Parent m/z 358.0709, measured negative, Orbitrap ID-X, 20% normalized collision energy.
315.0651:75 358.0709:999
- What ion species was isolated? [M-H]-
- Possible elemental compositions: C11H19FNO9P (+0.1 ppm), C16H14ClN5O3 (-0.9 ppm), C14H10FN7O4 (+1.0 ppm), C25H13NS (+3.6 ppm); 56 CHNOPSFCl formulas within 5 ppm
- Best-fit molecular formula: C16H14ClN5O3
- Which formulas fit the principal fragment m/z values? 315.0651 C15H12ClN4O2-
- Suggested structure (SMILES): NC(=O)c1ccc(NC(=O)c2ccc(Cl)c(N3CCNC3=O)c2)cn1
